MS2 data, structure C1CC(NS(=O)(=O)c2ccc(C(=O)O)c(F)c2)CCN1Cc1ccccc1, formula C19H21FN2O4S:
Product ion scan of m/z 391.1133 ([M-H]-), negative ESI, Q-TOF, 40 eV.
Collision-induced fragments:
s (over 30%)	327.1169; 347.1218
m (5 to 30%)	174.0032; 158.9927; 200.0191; 253.1004; 208.0429; 144.0820; 94.0222; 157.9848; 255.0624
